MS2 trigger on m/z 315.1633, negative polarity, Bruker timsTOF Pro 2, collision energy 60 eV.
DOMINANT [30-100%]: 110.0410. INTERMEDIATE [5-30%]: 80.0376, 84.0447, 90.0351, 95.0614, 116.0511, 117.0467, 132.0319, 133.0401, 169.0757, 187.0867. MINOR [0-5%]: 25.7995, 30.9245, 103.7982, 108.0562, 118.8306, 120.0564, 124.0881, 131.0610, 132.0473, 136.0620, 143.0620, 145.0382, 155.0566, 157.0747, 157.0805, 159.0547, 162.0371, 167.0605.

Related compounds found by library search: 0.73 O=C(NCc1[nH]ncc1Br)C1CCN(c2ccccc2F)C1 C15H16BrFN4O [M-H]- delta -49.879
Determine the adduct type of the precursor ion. [M-H]-
Which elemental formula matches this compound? C17H21FN4O
Which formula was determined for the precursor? C17H20FN4O-
Formula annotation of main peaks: 169.0757 C11H9N2-, 133.0401 C7H5N2O-, 132.0319 C7H4N2O-, 116.0511 C8H6N-, 110.0410 C6H5FN-, 90.0351 C6H4N-, 84.0447 C4H6NO-, 80.0376 C4H4N2-
What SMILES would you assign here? CCc1cc(CNC(=O)C2CCN(c3ccccc3F)C2)[nH]n1
Which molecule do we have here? N-[(3-ethyl-1H-pyrazol-5-yl)methyl]-1-(2-fluorophenyl)pyrrolidine-3-carboxamide
